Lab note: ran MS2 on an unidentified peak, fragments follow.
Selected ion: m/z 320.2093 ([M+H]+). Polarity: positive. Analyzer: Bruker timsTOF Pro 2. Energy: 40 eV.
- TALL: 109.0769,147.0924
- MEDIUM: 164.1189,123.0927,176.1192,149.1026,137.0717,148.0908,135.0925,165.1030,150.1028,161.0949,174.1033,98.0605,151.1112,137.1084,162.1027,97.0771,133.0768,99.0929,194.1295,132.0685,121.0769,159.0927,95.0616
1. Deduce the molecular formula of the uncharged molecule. C16H25N5O2
2. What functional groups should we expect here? secondary amine; pyrazole
3. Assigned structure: CCCCc1noc(CNC2CCOC2c2cnn(C)c2C)n1
